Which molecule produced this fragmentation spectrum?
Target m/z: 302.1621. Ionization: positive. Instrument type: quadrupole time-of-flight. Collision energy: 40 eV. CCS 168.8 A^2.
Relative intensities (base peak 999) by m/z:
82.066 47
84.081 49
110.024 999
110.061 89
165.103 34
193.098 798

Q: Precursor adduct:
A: [M+H]+
Q: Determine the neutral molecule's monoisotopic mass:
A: 301.1539
Q: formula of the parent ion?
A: C15H20N5O2+
Q: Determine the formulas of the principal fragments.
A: 193.098 C10H13N2O2+; 110.061 C6H8NO+; 110.024 C5H4NO2+; 84.081 C5H10N+; 82.066 C5H8N+
Q: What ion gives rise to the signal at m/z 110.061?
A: C6H8NO+
Q: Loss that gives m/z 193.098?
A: C5H7N3
Q: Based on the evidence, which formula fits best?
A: C15H19N5O2
Q: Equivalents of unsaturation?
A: 9
Q: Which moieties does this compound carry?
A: amide, pyrrolidine
Q: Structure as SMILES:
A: Cc1cc(C(=O)N2CCCC2Cn2cc(C3CC3)nn2)no1
Q: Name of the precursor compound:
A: 4-cyclopropyl-1-{[(2S)-1-(5-methyl-1,2-oxazole-3-carbonyl)pyrrolidin-2-yl]methyl}-1H-1,2,3-triazole
